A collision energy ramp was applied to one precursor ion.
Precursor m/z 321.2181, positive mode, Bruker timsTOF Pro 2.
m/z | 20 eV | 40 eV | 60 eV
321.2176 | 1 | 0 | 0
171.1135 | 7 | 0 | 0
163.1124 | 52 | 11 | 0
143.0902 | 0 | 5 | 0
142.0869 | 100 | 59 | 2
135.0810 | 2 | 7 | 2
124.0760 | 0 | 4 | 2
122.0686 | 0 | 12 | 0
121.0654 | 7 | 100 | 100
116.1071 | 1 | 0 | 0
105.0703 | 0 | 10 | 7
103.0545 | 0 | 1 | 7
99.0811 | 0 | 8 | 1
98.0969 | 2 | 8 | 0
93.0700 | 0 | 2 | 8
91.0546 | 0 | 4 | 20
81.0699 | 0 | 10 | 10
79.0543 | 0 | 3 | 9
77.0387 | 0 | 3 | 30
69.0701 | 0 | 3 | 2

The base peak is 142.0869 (C7H12NO2+) when the collision energy is low and 121.0654 (C8H9O+) when it is high.
Adduct	[M+H]+
Formula	C18H28N2O3
Smiles	CCCOc1ccc(CNC(=O)N2CCC(CO)CC2)c(C)c1
Name	4-(hydroxymethyl)-N-[(2-methyl-4-propoxyphenyl)methyl]piperidine-1-carboxamide
